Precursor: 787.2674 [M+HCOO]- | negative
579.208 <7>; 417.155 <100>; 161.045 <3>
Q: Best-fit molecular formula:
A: C34H46O18
Q: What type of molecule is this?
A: Lignan glycosides
Q: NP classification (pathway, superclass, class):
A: Shikimates and Phenylpropanoids / Lignans / Furofuranoid lignans
Q: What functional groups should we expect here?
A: alcohol; methoxy; glycoside; benzene ring
Q: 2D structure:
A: COc1cc(C2OCC3C(c4cc(OC)c(OC5OC(CO)C(O)C(O)C5O)c(OC)c4)OCC23)cc(OC)c1OC1OC(CO)C(O)C(O)C1O
Q: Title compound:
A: Liriodendrin
Q: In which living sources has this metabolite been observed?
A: Eleutherococcus senticosus, Viscum album and 29 more
Q: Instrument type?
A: Orbitrap ID-X
Q: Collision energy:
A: 20% (normalized)
